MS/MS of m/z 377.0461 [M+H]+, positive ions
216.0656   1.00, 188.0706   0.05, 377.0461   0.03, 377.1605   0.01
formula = C18H14Cl2N2O3
fragments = 216.0656 C12H10NO3+, 188.0706 C11H10NO2+
groups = amide, imide, benzene ring, aryl chloride
smiles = O=C(CCCN1C(=O)c2ccccc2C1=O)Nc1cccc(Cl)c1Cl
instrument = Orbitrap ID-X
collision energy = NCE 15
